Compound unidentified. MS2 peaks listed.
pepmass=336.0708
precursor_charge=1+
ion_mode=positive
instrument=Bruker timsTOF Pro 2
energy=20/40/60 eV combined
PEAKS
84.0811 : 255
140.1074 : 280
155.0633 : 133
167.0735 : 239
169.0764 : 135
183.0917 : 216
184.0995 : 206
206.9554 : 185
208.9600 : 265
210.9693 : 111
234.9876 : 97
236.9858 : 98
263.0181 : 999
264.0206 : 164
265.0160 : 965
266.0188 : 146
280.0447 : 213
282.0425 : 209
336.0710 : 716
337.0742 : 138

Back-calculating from [M+H]+, 336.0708 - 1.0073 yields a neutral mass of 335.0635 Da.
The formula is C15H18BrN3O (+0.6 ppm, RDBE 8).
What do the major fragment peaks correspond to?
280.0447 C12H15BrN3+, loss of C3H4O
263.0181 C12H12BrN2+, loss of C3H7NO
206.9554 C8H4BrN2+, loss of C7H15NO
184.0995 C12H12N2+, loss of C3H7BrNO
183.0917 C12H11N2+, loss of C3H8BrNO
169.0764 C11H9N2+, loss of C4H10BrNO
167.0735 C12H9N+, loss of C3H10BrN2O
140.1074 C8H14NO+, loss of C7H5BrN2
84.0811 C5H10N+, loss of C10H9BrN2O; tetrahydropyridinium (piperidine type)
Fragment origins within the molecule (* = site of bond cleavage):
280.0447 *NC1CCCN(c2ccc(Br)cc2C#N)C1
263.0181 *C1CCCN(c2ccc(Br)cc2C#N)C1
184.0995 *c1ccc(N2CCCC(*)C2)c(C#N)c1
183.0917 *c1ccc(N2CCCC(*)C2)c(C#N)c1
Formula C15H18BrN3O - structure N(C(=O)CC)C1CCCN(c2ccc(Br)cc2C#N)C1.
